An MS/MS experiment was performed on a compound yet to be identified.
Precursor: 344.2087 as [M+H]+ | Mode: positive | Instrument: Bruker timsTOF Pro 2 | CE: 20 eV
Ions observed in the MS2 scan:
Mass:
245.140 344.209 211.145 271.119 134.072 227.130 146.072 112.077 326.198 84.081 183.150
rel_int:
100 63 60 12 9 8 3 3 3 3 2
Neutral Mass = 343.2008
Precursor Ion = C18H26N5O2+
Fragments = 271.119 C14H15N4O2+; 245.140 C13H17N4O+; 227.130 C13H15N4+; 211.145 C11H19N2O2+; 146.072 C8H8N3+; 134.072 C7H8N3+; 112.077 C6H10NO+
Diagnostic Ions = 84.081 = tetrahydropyridinium (piperidine type)
Formula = C18H25N5O2
Rdbe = 9
Groups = amide; urea; benzene ring; piperidine; imidazole
Smiles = CC(C)CNC(=O)N1CCCC(C(=O)Nc2cccc3[nH]cnc23)C1
